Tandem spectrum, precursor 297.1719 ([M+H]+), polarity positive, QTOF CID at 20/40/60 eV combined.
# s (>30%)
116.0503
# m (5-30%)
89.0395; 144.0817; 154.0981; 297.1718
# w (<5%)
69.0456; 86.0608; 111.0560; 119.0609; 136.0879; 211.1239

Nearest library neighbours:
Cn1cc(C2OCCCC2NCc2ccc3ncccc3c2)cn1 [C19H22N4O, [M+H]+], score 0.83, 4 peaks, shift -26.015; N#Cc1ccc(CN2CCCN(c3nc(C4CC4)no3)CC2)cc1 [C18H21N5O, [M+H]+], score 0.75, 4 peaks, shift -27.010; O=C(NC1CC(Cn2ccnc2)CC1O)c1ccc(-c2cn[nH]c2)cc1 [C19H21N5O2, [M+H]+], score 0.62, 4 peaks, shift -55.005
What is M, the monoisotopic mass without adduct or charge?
296.1637
Formula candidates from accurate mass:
C14H29FOS2 (+0.8 ppm), C17H20N4O (+3.1 ppm), C17H28S2 (+4.7 ppm), C9H24N6O3S (+5.3 ppm), C14H30ClO2P (-8.7 ppm); 20 CHNOPSFCl formulas within 10 ppm
What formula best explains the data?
C17H20N4O
Elemental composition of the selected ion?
C17H21N4O+
What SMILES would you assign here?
CCC(NC1CC(O)C1n1cccn1)c1ccc(C#N)cc1
